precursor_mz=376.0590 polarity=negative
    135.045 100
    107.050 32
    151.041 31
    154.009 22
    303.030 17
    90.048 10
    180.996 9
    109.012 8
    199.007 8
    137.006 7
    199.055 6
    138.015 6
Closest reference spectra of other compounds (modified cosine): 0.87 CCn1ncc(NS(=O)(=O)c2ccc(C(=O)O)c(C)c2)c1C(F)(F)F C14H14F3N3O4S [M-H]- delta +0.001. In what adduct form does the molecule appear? [M-H]-. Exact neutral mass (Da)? 377.0657. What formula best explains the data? C14H14F3N3O4S. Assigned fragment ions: 180.996 C8H5O3S-; 135.045 C8H7O2-; 107.050 C7H7O-. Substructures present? carboxylic acid; sulfonamide; benzene ring; pyrazole; trifluoromethyl. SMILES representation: CCn1ncc(NS(=O)(=O)c2ccc(C(=O)O)cc2C)c1C(F)(F)F. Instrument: Bruker timsTOF Pro 2. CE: 60 eV. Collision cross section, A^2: 176.2.
